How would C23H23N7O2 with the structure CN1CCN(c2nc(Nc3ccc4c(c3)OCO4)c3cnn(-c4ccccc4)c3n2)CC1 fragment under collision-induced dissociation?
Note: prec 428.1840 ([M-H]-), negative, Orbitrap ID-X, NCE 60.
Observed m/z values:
65.0140   0.65
90.0092   0.17
117.0453   0.59
132.0320   0.12
133.0402   0.24
141.0452   0.84
156.0322   0.15
157.0401   1.00
190.1092   0.13
196.0384   0.11
208.0621   0.38 = C11H6N5-
249.0887   0.34 = C13H9N6-
291.1353   0.16 = C16H15N6-
329.1151   0.25 = C18H13N6O-
399.1809   0.77 = C22H21N7O-
400.1886   0.57 = C22H22N7O-
